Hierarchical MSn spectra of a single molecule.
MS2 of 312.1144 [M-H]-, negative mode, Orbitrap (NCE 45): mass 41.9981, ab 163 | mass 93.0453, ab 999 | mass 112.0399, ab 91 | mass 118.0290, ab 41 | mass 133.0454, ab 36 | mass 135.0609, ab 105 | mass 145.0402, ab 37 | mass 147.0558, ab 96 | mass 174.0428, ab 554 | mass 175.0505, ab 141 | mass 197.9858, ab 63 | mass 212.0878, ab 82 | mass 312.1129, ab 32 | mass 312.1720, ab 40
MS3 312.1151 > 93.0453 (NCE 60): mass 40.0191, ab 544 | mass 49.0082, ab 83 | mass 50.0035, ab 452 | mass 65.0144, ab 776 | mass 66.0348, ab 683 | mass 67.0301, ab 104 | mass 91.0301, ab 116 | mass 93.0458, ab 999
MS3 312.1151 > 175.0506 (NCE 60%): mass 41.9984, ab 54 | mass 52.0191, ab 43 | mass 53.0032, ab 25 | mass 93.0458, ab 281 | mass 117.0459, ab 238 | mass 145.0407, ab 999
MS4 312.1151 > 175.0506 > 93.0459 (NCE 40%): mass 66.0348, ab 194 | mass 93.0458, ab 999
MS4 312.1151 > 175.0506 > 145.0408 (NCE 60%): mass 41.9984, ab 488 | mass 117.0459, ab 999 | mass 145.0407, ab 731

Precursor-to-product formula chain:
C17H15FN3O2- -(C12H10FNO2)-> C5H5N2-
C17H15FN3O2- -(C8H8FN)-> C9H7N2O2- -(C4H2O2)-> C5H5N2-
C17H15FN3O2- -(C8H8FN)-> C9H7N2O2- -(CH2O)-> C8H5N2O-
Which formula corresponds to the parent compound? C17H16FN3O2. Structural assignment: CN1C(=O)CC(C(=O)Nc2ccncc2)C1c1ccc(F)cc1.
